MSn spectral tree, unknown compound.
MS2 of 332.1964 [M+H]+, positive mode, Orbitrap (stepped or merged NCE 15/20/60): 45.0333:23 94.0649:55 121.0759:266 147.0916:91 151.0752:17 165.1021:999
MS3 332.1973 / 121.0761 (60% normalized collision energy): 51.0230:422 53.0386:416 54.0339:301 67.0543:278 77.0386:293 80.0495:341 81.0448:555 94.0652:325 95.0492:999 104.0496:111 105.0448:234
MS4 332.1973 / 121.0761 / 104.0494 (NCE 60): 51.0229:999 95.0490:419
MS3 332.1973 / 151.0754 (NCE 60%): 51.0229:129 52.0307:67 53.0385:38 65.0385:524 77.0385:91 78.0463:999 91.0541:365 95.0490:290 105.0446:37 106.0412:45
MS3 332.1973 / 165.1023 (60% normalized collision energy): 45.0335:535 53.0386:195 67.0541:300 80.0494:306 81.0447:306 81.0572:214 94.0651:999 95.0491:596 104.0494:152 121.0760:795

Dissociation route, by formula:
C18H26N3O3+, minus C11H17NO3 gives C7H9N2+, minus H3N gives C7H6N+
C18H26N3O3+, minus C9H15N3O gives C9H11O2+
C18H26N3O3+, minus C9H13NO2 gives C9H13N2O+
Question: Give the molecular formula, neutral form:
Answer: C18H25N3O3
Question: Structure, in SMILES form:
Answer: c12cnn(CCO)c1CCCC2NCc1cc(OC)ccc1OC
